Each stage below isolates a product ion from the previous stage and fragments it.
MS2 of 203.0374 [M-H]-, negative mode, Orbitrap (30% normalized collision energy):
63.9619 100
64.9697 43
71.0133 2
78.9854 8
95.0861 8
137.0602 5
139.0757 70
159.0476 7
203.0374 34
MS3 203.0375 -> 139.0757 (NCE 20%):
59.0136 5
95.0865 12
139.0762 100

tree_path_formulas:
C8H11O4S- -(O2S)-> C8H11O2-
1. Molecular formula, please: C8H12O4S
2. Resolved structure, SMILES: O=C(O)C1CC12CCS(=O)(=O)CC2
